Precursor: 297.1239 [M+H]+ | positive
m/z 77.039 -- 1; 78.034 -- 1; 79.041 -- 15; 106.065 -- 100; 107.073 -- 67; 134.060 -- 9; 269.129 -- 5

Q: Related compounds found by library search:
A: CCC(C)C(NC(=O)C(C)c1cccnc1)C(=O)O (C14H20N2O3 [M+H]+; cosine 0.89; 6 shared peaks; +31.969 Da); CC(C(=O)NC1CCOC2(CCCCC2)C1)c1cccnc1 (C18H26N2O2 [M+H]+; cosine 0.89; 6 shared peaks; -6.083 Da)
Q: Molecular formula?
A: C17H16N2O3
Q: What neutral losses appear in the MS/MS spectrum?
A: CO (carbon monoxide) to 269.129
Q: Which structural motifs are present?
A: ester; lactam; benzene ring; pyridine
Q: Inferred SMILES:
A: CCc1cnccc1C(=O)Oc1ccc2c(c1)NC(=O)CC2
Q: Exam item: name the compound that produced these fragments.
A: 2-oxo-1,2,3,4-tetrahydroquinolin-7-yl 3-ethylpyridine-4-carboxylate
Q: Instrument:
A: Bruker timsTOF Pro 2
Q: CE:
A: 40 eV
Q: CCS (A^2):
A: 181.9
